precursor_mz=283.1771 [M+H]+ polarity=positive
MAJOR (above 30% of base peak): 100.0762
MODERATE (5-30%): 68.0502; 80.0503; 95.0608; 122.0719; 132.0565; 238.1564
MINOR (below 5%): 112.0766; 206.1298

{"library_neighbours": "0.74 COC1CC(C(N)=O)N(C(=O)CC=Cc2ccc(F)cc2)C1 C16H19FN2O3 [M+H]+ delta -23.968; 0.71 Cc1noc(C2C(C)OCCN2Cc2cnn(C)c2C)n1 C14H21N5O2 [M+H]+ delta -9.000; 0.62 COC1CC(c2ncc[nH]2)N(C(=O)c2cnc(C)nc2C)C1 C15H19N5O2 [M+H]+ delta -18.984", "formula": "C13H22N4O3", "fragments": "238.1564 C12H20N3O2+; 132.0565 C7H6N3+; 122.0719 C6H8N3+; 112.0766 C6H10NO+; 100.0762 C5H10NO+; 95.0608 C5H7N2+; 80.0503 C5H6N+; 68.0502 C4H6N+", "groups": "amide, methoxy, tertiary amine, pyrrolidine", "smiles": "COC1CC(C(N)=O)N(Cc2noc(C(C)(C)C)n2)C1", "instrument": "Bruker timsTOF Pro 2", "collision_energy": "40 eV"}
